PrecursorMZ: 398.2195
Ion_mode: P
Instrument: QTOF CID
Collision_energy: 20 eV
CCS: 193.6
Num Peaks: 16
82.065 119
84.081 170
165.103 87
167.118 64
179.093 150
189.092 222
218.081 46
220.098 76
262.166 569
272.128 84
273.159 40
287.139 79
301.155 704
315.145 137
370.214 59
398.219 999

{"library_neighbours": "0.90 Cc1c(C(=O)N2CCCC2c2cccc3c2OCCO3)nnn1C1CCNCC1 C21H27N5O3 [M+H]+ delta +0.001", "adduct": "[M+H]+", "formula": "C21H27N5O3", "fragments": "315.145 C16H19N4O3+; 262.166 C13H20N5O+; 220.098 C12H14NO3+; 218.081 C12H12NO3+; 189.092 C12H13O2+; 179.093 C8H11N4O+; 84.081 C5H10N+; 82.065 C5H8N+", "diagnostic_ions": "84.081 = tetrahydropyridinium (piperidine type)", "smiles": "Cc1c(C(=O)N2CCCC2c2ccc3c(c2)OCCO3)nnn1C1CCNCC1"}
